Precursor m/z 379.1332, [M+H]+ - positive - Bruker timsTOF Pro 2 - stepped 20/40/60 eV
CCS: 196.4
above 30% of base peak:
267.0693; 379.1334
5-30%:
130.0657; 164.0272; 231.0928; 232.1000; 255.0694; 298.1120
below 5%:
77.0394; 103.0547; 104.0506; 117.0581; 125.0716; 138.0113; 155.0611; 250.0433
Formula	C21H19ClN4O
Name	1-{[3-(4-chlorophenyl)-1-phenyl-1H-pyrazol-4-yl]methyl}-1-methyl-3-(prop-2-yn-1-yl)urea
Smiles	C#CCNC(=O)N(C)Cc1cn(-c2ccccc2)nc1-c1ccc(Cl)cc1
